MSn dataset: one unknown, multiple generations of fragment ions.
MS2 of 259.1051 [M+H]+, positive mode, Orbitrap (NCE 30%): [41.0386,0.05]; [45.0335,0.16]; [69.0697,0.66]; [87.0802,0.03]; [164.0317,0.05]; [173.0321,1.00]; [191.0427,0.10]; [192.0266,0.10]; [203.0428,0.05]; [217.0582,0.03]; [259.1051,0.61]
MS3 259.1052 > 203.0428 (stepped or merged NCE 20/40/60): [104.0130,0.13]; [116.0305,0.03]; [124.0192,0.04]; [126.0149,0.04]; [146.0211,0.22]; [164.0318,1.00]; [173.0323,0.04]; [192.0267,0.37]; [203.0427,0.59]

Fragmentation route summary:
C12H14F3N2O+ -(C4H8)-> C8H6F3N2O+
1. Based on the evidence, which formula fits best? C12H13F3N2O
2. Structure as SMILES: CC(C)C1COC(c2cc(C(F)(F)F)ccn2)=N1
